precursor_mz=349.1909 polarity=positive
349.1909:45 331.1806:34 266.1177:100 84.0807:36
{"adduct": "[M+H]+", "candidate_formulas": "C22H24N2O2 (-0.4 ppm), C19H28ClF3 (+1.3 ppm), C14H28N4O4S (+1.4 ppm), C10H27F2N6O3P (-4.0 ppm), C11H26F2N4O6 (+4.5 ppm); 20 CHNOPSFCl formulas within 5 ppm", "formula": "C22H24N2O2", "fragments": "331.1806 C22H23N2O+; 266.1177 C17H16NO2+; 84.0807 C5H10N+", "smiles": "C1CCCNC1C(O)c1cc(-c2ccc(OC)cc2)nc2ccccc12", "instrument": "Orbitrap ID-X", "collision_energy": "20% (normalized)"}
